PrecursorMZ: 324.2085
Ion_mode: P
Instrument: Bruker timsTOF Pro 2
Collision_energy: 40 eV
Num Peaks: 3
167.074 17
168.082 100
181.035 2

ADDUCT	[M+H]+
NEUTRAL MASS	323.1998
CANDIDATE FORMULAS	C17H26FN3O2 (+1.0 ppm), C20H25N3O (+4.5 ppm), C17H29N3OS (-5.9 ppm), C12H29N5O3S (+6.5 ppm); 15 CHNOPSFCl formulas within 10 ppm
FORMULA	C20H25N3O
GROUPS	amide; secondary amine; benzene ring; pyridine
SMILES	CNC(=O)C1CCCCC1NC(c1ccccc1)c1ccccn1
NAME	N-methyl-2-{[phenyl(pyridin-2-yl)methyl]amino}cyclohexane-1-carboxamide
